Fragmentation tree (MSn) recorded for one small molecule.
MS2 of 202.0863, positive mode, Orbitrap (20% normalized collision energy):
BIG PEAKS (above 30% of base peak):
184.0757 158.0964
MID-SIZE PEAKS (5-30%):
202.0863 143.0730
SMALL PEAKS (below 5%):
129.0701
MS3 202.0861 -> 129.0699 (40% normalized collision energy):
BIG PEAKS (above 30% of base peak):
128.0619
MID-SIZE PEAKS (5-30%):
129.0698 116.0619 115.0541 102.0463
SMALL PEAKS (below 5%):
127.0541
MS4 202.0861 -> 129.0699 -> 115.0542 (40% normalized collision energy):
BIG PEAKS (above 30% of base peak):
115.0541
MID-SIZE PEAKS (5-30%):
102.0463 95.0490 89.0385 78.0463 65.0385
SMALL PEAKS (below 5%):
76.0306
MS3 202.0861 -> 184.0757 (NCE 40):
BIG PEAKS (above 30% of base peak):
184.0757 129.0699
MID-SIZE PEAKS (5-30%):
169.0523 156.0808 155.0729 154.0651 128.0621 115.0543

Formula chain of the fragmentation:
C12H12NO2+ -(H2O)-> C12H10NO+
- Identify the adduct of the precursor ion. [M+H]+
- Best-fit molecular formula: C12H11NO2
- Structure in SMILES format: Cn1ccc(C(=O)O)c1-c1ccccc1
